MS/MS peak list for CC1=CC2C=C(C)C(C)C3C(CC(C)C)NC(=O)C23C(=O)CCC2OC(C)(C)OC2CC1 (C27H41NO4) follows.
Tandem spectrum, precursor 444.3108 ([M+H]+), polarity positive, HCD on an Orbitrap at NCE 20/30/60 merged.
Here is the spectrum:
#1 55.0541=17 C4H7+
#2 81.0697=17 C6H9+
#3 93.0697=22
#4 95.0855=33
#5 96.0443=38 C5H6NO+
#6 107.0855=19 C8H11+
#7 138.0914=37
#8 140.1071=31
#9 165.0914=14
#10 166.0866=100
#11 177.0915=18
#12 187.1486=20
#13 205.1592=17 C14H21O+
#14 210.1130=38
#15 247.1698=32 C16H23O2+
#16 304.1914=23 C18H26NO3+
#17 316.1915=26 C19H26NO3+
#18 350.2493=22 C24H32NO+
#19 368.2596=34 C24H34NO2+
#20 386.2699=38 C24H36NO3+
